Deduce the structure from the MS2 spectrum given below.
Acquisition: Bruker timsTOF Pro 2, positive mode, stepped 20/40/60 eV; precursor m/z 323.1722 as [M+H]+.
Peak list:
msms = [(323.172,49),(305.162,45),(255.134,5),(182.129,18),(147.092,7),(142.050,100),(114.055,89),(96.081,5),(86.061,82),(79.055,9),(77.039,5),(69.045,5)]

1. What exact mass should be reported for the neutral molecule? 322.1641
2. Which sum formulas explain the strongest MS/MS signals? 142.050 C6H8NO3+; 114.055 C5H8NO2+; 86.061 C4H8NO+
3. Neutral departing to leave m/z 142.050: C9H15N3O
4. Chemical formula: C15H22N4O4
5. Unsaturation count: 7
6. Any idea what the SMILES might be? O=C(CN1CCOCC1=O)NC1CC(Cn2cccn2)CC1O
